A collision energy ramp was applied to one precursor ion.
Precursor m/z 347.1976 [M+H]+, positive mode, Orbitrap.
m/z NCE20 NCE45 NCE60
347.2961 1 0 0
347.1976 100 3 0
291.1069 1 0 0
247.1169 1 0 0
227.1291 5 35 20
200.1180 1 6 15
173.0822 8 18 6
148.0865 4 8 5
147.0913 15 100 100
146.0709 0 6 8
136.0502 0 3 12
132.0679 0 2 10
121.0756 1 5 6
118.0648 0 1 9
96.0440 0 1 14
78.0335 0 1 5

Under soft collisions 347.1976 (C20H23N6+) leads; under hard collisions 147.0913 (C9H11N2+) leads.
{"fragments": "227.1291 C13H15N4+; 147.0913 C9H11N2+", "formula": "C20H22N6", "name": "6-METHYL-3-(3-METHYLPHENYL)-5-[4-(PYRIDIN-2-YL)PIPERAZIN-1-YL]-1,2,4-TRIAZINE", "smiles": "Cc1cccc(-c2nnc(C)c(N3CCN(c4ccccn4)CC3)n2)c1"}
